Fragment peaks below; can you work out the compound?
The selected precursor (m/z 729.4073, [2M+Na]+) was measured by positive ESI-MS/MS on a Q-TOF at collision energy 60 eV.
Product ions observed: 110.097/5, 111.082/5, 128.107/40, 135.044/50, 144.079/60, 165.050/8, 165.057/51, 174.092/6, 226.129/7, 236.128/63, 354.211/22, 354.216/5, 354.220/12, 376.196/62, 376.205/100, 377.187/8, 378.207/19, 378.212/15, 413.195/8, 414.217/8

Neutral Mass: 353.2103
Precursor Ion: C42H54N6NaO4+
Fragments: 174.092 C11H12NO+; 144.079 C8H11NNa+; 135.044 C8H7O2+; 128.107 C7H14NO+; 111.082 C7H11O+; 110.097 C7H12N+
Formula: C21H27N3O2
Rdbe: 10
Groups: amide; benzene ring; pyrazole
Smiles: CC(C)n1cc(C2OCCC2C(=O)N2CCCc3ccccc3C2)cn1
